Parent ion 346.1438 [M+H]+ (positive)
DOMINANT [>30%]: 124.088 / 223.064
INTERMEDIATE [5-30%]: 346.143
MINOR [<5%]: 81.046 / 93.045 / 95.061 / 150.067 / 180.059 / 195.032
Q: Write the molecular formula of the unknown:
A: C17H20ClN5O
Q: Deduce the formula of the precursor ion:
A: C17H21ClN5O+
Q: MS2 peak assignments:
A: 223.064 C11H12ClN2O+; 124.088 C6H10N3+
Q: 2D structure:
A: CN(Cc1cnccn1)C(=O)NC1CCN(c2ccc(Cl)cc2)C1
Q: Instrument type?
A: Bruker timsTOF Pro 2
Q: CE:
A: 20 eV
Q: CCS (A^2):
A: 183.8
